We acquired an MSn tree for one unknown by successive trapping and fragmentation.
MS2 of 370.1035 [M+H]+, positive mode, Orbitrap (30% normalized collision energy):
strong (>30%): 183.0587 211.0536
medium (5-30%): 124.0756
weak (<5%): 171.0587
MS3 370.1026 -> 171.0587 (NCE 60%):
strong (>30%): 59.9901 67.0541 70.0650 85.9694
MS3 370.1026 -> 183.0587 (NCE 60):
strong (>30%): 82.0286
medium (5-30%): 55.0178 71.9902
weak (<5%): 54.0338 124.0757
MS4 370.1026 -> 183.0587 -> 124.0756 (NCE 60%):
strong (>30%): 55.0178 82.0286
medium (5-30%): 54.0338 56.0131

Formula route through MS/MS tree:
C16H18F2N3O3S+ -(C9H7F2NO2)-> C7H11N2OS+
C16H18F2N3O3S+ -(C8H7F2NO2)-> C8H11N2OS+ -(CHNS)-> C7H10NO+
Formula: C16H17F2N3O3S
Class: Benzenoids > Benzene and substituted derivatives > Anilides
Smiles: CCCc1cc(=O)[nH]c(SCC(=O)Nc2ccc(OC(F)F)cc2)n1
Name: MMP-9-IN-1
